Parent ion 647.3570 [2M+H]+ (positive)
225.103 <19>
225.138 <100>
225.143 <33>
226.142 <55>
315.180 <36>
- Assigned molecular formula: C18H21N5O
- Annotated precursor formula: C36H43N10O2+
- Peak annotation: 225.138 C15H17N2+
- Top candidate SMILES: Cn1c(C2C(C3CC3)CCN2Cc2ccc(C#N)cc2)n[nH]c1=O
- Instrument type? Bruker timsTOF Pro 2
- CE: 60 eV
- CCS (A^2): 249.5
